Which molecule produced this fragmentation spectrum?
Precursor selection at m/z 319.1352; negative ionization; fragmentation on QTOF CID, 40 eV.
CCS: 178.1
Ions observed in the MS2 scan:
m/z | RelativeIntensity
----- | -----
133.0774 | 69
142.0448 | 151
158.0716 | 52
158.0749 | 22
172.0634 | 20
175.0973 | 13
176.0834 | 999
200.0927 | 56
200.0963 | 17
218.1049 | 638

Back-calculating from [M-H]-, 319.1352 + 1.0073 yields a neutral mass of 320.1425 Da.
Taking C14H20N6OS from the 40 candidates at 10 ppm (+1.7 ppm error, RDBE 8).
Main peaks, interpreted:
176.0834 C9H10N3O-, loss of C5H9N3S
158.0716 C9H8N3-, loss of C5H11N3OS
142.0448 C5H8N3S-, loss of C9H11N3O
133.0774 C8H9N2-, loss of C6H10N4OS
Assign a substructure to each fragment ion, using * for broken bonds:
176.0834 *CC1CCn2ncc(C(N)=O)c2C1
142.0448 *Nc1nc(C(C)C)ns1
133.0774 *CC1CCn2ncc(*)c2C1
It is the C14H20N6OS compound drawn as CC(C)c1nsc(NCC2CCn3ncc(C(N)=O)c3C2)n1.
Why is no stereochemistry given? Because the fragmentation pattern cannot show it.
